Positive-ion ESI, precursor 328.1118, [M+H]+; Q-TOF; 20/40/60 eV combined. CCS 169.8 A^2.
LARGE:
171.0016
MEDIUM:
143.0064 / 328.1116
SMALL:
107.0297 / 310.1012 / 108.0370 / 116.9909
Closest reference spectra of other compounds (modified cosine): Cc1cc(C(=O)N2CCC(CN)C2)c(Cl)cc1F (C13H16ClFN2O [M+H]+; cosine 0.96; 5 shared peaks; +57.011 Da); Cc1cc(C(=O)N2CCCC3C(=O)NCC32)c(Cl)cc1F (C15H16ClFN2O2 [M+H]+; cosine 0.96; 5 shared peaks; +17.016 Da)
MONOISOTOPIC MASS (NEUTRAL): 327.1037
Elemental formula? C16H19ClFNO3
Which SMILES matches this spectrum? Cc1cc(C(=O)N2CCCC(CCC(=O)O)C2)c(Cl)cc1F
